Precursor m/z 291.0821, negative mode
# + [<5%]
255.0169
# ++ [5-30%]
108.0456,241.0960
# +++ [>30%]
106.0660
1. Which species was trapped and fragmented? [M-H]-
2. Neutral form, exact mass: 292.0882
3. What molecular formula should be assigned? C14H16N2O3S
4. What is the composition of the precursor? C14H15N2O3S-
5. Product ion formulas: 106.0660 C7H8N-
6. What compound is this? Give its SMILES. Cc1ccc(NC(=O)CS(=O)Cc2cc(C)on2)cc1
7. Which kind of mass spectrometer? Bruker timsTOF Pro 2
8. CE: 20/40/60 eV combined
9. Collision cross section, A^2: 168.4
